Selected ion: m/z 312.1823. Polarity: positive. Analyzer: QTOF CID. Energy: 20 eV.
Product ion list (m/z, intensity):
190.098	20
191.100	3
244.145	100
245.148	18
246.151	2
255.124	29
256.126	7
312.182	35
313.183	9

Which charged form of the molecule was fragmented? [M+H]+. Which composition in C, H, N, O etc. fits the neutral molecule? C17H21N5O. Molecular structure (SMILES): C=CCNC(=O)c1ccc(N2CCC(n3ccnc3)CC2)nc1. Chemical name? 6-[4-(1H-imidazol-1-yl)piperidin-1-yl]-N-(prop-2-en-1-yl)pyridine-3-carboxamide.
